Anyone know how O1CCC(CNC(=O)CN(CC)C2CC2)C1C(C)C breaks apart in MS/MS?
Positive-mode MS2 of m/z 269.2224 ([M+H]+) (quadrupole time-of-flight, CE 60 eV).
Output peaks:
STRONG (above 30% of base peak): 98.097 [C6H12N+] | MEDIUM (5-30%): 84.082 [C5H10N+] / 83.074 [C5H9N+] / 70.066 [C4H8N+] | WEAK (below 5%): 82.066 [C5H8N+] / 81.070 [C6H9+]
Ion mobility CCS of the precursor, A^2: 168.9
